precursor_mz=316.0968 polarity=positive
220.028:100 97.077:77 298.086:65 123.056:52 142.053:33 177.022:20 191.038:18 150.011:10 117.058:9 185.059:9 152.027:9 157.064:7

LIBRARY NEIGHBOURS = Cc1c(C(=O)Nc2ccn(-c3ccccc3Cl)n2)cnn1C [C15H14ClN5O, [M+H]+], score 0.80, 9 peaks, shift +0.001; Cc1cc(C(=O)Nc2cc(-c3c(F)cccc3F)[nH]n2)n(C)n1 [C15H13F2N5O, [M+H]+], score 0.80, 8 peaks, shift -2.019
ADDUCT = [M+H]+
CANDIDATE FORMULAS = C15H14ClN5O (+2.7 ppm), C8H16F2N5O4P (-4.0 ppm), C10H14FN7O2S (-5.9 ppm), C18H10FN5 (-7.9 ppm); 55 CHNOPSFCl formulas within 10 ppm
FORMULA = C15H14ClN5O
PRECURSOR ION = C15H15ClN5O+
SMILES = c1c(C)nn(C)c1C(=O)Nc1ccn(-c2ccccc2Cl)n1
INSTRUMENT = Bruker timsTOF Pro 2
COLLISION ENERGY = 40 eV
CCS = 169.0
